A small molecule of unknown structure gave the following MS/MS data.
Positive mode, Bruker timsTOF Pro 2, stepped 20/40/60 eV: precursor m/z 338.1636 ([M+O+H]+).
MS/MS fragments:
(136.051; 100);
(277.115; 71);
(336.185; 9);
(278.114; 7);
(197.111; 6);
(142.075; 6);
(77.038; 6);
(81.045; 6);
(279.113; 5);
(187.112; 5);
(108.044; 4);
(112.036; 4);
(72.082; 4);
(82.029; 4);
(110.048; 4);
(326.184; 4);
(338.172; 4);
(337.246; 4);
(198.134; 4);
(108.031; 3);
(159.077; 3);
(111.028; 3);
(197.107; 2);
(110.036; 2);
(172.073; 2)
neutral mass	321.1623
formula	C15H23N5OS
smiles	Cc1ccc(CN(C)C(=O)Nc2cnn(CCN(C)C)c2)s1
